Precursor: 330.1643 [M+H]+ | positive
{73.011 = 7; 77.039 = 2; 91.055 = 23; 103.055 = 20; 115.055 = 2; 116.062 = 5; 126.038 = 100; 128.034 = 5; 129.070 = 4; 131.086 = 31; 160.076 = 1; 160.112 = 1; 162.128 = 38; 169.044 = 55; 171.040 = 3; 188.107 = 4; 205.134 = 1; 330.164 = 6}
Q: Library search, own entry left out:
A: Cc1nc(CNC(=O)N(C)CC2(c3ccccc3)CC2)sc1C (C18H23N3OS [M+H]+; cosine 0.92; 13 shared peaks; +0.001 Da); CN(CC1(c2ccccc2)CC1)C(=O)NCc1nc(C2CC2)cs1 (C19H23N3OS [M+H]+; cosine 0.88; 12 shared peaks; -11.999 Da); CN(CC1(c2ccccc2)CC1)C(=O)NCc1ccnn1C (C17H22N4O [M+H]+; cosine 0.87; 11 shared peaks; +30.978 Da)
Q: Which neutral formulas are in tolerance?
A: C13H18F3N7 (-1.7 ppm), C9H24ClN7O4 (-2.4 ppm), C18H23N3OS (+2.6 ppm), C13H29FNO3PS (-5.9 ppm); 40 CHNOPSFCl formulas within 10 ppm
Q: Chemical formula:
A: C18H23N3OS
Q: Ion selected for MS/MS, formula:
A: C18H24N3OS+
Q: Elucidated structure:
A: Cc1csc(C(C)NC(=O)N(C)CC2(c3ccccc3)CC2)n1
Q: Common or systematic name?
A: 3-methyl-1-[1-(4-methyl-1,3-thiazol-2-yl)ethyl]-3-[(1-phenylcyclopropyl)methyl]urea
Q: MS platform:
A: Bruker timsTOF Pro 2
Q: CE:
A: 20/40/60 eV combined
Q: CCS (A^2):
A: 171.6
